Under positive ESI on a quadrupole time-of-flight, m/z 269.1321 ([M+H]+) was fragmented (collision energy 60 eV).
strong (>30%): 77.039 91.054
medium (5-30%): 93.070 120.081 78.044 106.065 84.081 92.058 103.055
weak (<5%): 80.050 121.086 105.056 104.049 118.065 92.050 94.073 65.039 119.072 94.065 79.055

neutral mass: 268.1245
precursor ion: C13H21N2O2S+
fragments: 120.081 C8H10N+; 106.065 C7H8N+; 93.070 C7H9+; 91.054 C7H7+; 77.039 C6H5+
diagnostic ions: 84.081 = tetrahydropyridinium (piperidine type), 77.039 = phenyl
formula: C13H20N2O2S
rdbe: 5
groups: aniline nitrogen; sulfonamide; benzene ring; piperidine
smiles: Cc1ccc(NS(=O)(=O)N2CCCCC2)cc1C
